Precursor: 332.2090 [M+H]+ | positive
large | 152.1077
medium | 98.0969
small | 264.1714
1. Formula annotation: C17H25N5O2
2. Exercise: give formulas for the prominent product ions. 264.1714 C14H22N3O2+, 152.1077 C9H14NO+, 98.0969 C6H12N+
3. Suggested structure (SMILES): c1ccn(CC2CCCCN2C(=O)CCc2nc(CCC)no2)n1
4. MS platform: Bruker timsTOF Pro 2
5. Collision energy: 40 eV
6. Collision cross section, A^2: 176.6
